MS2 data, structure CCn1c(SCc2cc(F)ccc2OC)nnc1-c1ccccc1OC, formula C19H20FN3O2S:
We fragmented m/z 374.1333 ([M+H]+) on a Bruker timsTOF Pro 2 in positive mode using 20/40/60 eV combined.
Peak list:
> <p m="109.045" h="1000"/>
> <p m="139.056" h="902"/>
> <p m="374.134" h="725"/>
> <p m="234.070" h="136"/>
> <p m="83.029" h="129"/>
> <p m="111.061" h="121"/>
> <p m="204.060" h="50"/>
> <p m="91.055" h="29"/>
